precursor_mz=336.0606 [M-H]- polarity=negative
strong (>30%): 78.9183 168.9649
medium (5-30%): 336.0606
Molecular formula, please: C16H20BrNO2
Elemental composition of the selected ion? C16H19BrNO2-
Major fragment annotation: 78.9183 Br-
Substructure-indicative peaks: 78.9183 = bromide
SMILES: O=C(Cc1ccc(Br)cc1)NC1CCC12CCOCC2
Instrument: Orbitrap ID-X
Energy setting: merged NCE 20/30/60
